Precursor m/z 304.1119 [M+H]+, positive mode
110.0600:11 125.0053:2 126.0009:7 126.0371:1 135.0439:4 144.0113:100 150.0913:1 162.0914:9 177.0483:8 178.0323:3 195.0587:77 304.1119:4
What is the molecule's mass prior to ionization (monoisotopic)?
303.1041
Formula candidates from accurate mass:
C9H16F3N3O5 (+1.4 ppm), C15H17N3O2S (+1.6 ppm), C13H19FNO4P (+3.5 ppm), C12H15F6NO (-3.8 ppm); 21 CHNOPSFCl formulas within 5 ppm
What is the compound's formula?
C15H17N3O2S
Neutral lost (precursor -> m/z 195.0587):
C6H7NO
Elucidated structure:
Cc1ccc(OC2CCN(C(=O)c3csc(C)n3)C2)nc1
Instrument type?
Orbitrap ID-X
Collision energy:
NCE 30%
